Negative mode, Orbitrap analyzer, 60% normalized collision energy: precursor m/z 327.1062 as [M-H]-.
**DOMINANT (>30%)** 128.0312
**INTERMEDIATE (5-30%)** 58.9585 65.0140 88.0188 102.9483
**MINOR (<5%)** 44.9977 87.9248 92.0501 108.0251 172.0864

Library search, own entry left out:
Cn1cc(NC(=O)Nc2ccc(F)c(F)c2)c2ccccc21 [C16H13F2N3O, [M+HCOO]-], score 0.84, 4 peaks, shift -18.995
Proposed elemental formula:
C17H14F2N4O
Annotate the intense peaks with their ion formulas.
128.0312 C6H4F2N-; 108.0251 C6H3FN-; 88.0188 C6H2N-
Predicted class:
Azoles / Pyrazoles
Annotation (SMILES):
Cc1cc(NC(=O)Nc2ccc(F)c(F)c2)n(-c2ccccc2)n1
